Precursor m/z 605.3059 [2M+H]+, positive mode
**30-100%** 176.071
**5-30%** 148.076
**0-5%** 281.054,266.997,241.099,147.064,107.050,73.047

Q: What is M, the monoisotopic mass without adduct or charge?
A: 302.1491
Q: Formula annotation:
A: C14H18N6O2
Q: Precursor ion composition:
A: C28H37N12O4+
Q: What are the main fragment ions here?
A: 176.071 C10H10NO2+, 148.076 C9H10NO+
Q: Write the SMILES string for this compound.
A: CC(=O)Nc1cc(C(=O)NC(C)c2nnnn2C)ccc1C
Q: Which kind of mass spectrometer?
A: Bruker timsTOF Pro 2
Q: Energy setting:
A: 60 eV
Q: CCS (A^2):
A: 229.9
